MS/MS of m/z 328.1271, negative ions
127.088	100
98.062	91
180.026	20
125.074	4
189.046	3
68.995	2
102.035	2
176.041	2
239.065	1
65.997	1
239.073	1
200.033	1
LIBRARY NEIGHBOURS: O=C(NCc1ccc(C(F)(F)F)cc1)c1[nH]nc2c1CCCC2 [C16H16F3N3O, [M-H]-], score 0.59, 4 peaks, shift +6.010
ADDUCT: [M-H]-
FORMULA: C15H18F3N3O2
FRAGMENTS: 127.088 C6H11N2O-; 98.062 C5H8NO-
GROUPS: amide, urea, benzene ring, trifluoromethyl
SMILES: CCNC(=O)C1CN(C(=O)NC(c2ccccc2)C(F)(F)F)C1
NAME: N3-ethyl-N1-(2,2,2-trifluoro-1-phenylethyl)azetidine-1,3-dicarboxamide
INSTRUMENT: Bruker timsTOF Pro 2
COLLISION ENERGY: 40 eV
CCS: 172.9
